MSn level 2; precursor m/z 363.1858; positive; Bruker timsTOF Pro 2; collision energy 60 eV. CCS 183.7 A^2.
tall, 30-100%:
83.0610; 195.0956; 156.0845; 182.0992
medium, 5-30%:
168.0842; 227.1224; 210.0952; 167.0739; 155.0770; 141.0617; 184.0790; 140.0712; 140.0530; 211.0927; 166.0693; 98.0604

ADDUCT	[M+H]+
FORMULA	C18H26N4O2S
GROUPS	amide, morpholine, pyrazole, thiazole
SMILES	C(Cn1cc(C)cn1)C(=O)N1CCOC(c2nc(C(C)(C)C)cs2)C1
